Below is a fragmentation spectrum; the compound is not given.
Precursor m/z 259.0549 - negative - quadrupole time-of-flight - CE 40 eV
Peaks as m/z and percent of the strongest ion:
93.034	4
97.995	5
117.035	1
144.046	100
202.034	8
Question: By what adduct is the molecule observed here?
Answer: [M-H]-
Question: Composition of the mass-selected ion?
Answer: C13H11N2O2S-
Question: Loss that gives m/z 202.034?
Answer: C2H3NO
Question: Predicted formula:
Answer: C13H12N2O2S
Question: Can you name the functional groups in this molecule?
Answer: amide; phenol; benzene ring; thiazole
Question: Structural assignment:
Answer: CNC(=O)c1cnc(C=Cc2ccc(O)cc2)s1
Question: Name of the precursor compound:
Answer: 2-[2-(4-hydroxyphenyl)ethenyl]-N-methyl-1,3-thiazole-5-carboxamide
